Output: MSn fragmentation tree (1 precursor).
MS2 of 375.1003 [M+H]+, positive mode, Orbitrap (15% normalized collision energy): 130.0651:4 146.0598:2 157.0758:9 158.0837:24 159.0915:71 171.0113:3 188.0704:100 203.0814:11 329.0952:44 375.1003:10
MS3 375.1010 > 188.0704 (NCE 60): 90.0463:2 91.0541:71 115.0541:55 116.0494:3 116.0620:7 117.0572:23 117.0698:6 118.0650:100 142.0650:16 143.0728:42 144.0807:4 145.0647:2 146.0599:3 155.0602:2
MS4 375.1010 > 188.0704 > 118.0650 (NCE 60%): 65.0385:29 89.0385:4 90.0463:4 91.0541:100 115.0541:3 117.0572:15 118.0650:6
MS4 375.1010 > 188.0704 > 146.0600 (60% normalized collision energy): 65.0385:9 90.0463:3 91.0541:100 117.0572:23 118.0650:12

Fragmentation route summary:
C18H19N2O5S+ -(C7H9NO3S)-> C11H10NO2+ -(C3H2O2)-> C8H8N+
C18H19N2O5S+ -(C7H9NO3S)-> C11H10NO2+ -(C2H2O)-> C9H8NO+
1. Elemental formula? C18H18N2O5S
2. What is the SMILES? COc1ccc(S(=O)(=O)NC(Cc2c[nH]c3ccccc23)C(=O)O)cc1
3. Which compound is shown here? N-[(4-methoxyphenyl)sulfonyl]tryptophan
